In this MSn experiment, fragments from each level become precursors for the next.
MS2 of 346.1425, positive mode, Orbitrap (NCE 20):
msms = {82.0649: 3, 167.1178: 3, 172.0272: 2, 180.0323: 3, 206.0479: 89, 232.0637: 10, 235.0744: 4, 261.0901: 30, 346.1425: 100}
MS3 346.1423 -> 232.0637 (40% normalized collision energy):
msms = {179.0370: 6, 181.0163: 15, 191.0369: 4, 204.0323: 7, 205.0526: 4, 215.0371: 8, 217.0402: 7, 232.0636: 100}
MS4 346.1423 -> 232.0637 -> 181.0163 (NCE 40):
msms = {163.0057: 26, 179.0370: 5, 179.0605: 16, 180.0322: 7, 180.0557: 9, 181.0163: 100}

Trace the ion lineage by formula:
C17H21ClN5O+ -(C5H10N2O)-> C12H11ClN3+
{"adduct": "[M+H]+", "formula": "C17H20ClN5O", "smiles": "O=C(CN1CCN(c2ccc3cc(Cl)cnc3n2)CC1)NC1CC1", "name": "2-[4-(6-chloro-1,8-naphthyridin-2-yl)piperazin-1-yl]-N-cyclopropylacetamide"}
